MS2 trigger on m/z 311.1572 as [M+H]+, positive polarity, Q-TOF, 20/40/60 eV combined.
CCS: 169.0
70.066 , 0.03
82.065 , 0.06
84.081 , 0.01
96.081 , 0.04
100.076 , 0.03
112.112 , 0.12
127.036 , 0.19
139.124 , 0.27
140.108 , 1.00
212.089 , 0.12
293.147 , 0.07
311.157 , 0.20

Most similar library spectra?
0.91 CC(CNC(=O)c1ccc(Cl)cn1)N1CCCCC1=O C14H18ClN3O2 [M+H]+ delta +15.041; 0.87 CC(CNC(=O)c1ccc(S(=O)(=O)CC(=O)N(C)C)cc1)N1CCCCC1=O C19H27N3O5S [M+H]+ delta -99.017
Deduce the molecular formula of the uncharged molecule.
C16H20F2N2O2
Label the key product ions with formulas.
212.089 C11H12F2NO+, 140.108 C8H14NO+, 139.124 C8H15N2+, 127.036 C7H5F2+, 112.112 C7H14N+
Structural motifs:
amide, lactam, benzene ring, aryl fluoride
Molecular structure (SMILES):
C(C)(CNC(=O)Cc1cccc(F)c1F)N1CCCCC1=O
